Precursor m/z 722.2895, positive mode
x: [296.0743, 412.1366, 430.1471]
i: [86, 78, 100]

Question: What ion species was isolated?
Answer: [M+H]+
Question: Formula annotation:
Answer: C41H43N3O7S
Question: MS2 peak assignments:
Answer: 430.1471 C26H24NO3S+, 412.1366 C26H22NO2S+, 296.0743 C17H14NO2S+
Question: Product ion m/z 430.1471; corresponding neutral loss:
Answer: C15H20N2O4
Question: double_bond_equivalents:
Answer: 22
Question: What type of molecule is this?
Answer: Organoheterocyclic compounds > Azoles > Oxazoles
Question: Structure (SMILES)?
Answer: c1(C2CC(CSc3nc(-c4ccccc4)c(-c4ccccc4)o3)OC(c3ccc(NC(=O)CCCCCCC(=O)NO)cc3)O2)ccc(CO)cc1
Question: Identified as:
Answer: Tubacin
Question: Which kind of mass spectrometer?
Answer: Orbitrap ID-X
Question: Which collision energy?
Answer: NCE 15%
